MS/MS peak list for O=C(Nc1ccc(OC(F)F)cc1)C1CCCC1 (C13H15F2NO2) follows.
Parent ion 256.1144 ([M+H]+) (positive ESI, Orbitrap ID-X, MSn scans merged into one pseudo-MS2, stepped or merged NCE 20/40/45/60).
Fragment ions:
large [30-100%] at m/z 69.070 [C5H9+], 160.057 [C7H8F2NO+], 256.115 [C13H16F2NO2+].
medium [5-30%] at m/z 41.038 [C3H5+], 65.039 [C5H5+], 92.049 [C6H6N+], 93.057 [C6H7N+], 110.060 [C6H8NO+].
